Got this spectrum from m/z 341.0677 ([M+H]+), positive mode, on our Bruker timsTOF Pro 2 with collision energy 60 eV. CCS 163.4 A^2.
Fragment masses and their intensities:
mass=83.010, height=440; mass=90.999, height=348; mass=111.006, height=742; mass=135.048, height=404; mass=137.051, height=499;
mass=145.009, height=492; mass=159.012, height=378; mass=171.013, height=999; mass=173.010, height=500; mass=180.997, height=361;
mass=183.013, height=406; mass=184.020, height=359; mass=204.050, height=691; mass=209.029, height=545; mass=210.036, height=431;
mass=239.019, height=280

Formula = C13H13ClF4N2O2
Precursor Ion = C13H14ClF4N2O2+
Fragments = 137.051 C7H6FN2+, 111.006 C3H2F3O+, 83.010 C2H2F3+
Smiles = O=C(CC(F)(F)F)Nc1ccc(Cl)c(F)c1N1CCOCC1
